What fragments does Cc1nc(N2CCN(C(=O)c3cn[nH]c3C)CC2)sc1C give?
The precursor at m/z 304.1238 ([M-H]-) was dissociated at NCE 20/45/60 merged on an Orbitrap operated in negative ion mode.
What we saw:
mass  RA  label
81.045  16  C4H5N2-
126.025  14  C5H6N2S-
127.033  13  C5H7N2S-
150.067  8  C7H8N3O-
196.090  20  C9H14N3S-
304.124  100  C14H18N5OS-
